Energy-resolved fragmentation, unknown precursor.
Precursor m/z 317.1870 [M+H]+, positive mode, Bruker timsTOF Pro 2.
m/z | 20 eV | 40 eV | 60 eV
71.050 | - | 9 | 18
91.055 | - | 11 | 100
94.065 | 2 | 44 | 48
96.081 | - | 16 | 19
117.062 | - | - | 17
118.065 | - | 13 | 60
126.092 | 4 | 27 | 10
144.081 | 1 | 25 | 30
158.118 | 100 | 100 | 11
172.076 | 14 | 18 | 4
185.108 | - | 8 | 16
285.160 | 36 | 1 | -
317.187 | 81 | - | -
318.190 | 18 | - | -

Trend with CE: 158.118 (C8H16NO2+) dominant early, 91.055 (C7H7+) dominant late.
FORMULA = C18H24N2O3
SMILES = COCC1CC(OC)CN1Cc1cc(-c2ccc(C)cc2)no1
